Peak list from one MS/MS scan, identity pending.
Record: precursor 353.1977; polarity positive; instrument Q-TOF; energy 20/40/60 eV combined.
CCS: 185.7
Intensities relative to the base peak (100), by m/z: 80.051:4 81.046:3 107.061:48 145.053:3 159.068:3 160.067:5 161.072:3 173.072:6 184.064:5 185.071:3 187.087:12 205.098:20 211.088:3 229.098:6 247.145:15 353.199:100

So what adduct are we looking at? [M+H]+. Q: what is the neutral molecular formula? C20H24N4O2. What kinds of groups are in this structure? aniline nitrogen, benzene ring, pyridine, morpholine, pyrazole. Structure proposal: N1(c2ccnc3c(OCCC)cccc23)CCOC(Cn2cccn2)C1.
